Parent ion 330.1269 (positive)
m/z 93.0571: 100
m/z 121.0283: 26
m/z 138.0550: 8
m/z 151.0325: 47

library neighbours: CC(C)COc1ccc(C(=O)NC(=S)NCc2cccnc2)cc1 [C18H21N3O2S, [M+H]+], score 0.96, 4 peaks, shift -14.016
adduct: [M+H]+
candidate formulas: C17H19N3O2S (-0.5 ppm), C12H22F2NO5P (-2.3 ppm), C14H17F2N3O4 (+2.8 ppm), C11H25Cl2N5S (-3.5 ppm); 26 CHNOPSFCl formulas within 5 ppm
formula: C17H19N3O2S
fragments: 151.0325 C7H7N2S+, 138.0550 C7H8NO2+, 121.0283 C7H5O2+, 93.0571 C6H7N+
groups: amide; benzene ring; pyridine
smiles: c1cccc(OC(C)C)c1C(=O)NC(=S)NCc1cccnc1
name: N-(2-isopropoxybenzoyl)-N'-(3-pyridinylmethyl)thiourea
instrument: Orbitrap ID-X
collision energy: NCE 60
